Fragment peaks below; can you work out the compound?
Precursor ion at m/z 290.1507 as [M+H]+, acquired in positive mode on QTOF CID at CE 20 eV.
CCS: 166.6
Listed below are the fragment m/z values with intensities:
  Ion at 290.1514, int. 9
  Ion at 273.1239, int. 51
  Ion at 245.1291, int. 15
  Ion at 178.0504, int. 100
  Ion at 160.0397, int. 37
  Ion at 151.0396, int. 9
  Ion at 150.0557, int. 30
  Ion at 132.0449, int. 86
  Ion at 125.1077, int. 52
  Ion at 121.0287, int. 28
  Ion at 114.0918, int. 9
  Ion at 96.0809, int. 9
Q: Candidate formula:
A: C15H19N3O3
Q: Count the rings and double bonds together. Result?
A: 8
Q: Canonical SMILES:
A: o1nc(CCC(C)C)nc1COc1ccccc1C(N)=O
